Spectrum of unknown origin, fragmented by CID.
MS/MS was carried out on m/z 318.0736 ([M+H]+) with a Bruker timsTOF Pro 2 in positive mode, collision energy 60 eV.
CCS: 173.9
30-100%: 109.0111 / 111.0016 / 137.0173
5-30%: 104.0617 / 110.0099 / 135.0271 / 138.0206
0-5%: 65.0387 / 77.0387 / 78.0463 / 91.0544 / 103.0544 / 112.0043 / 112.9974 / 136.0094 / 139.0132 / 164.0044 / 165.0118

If [M+H]+ is correct, the neutral compound is 318.0736 - 1.0073 = 317.0663 Da.
Formula: C15H15N3OS2, +2.1 ppm, RDBE 10 (one of 66 candidates at 10 ppm).
Fragments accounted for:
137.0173 C6H5N2S+, loss of C9H11NOS
136.0094 C6H4N2S+, loss of C9H12NOS
135.0271 C8H7S+, loss of C7H9N3OS
109.0111 C6H5S+, loss of C9H11N3OS
Verdict: 2-{imidazo[2,1-b][1,3]thiazol-6-yl}-N-[2-(phenylsulfanyl)ethyl]acetamide, formula C15H15N3OS2, SMILES O=C(Cc1cn2ccsc2n1)NCCSc1ccccc1.
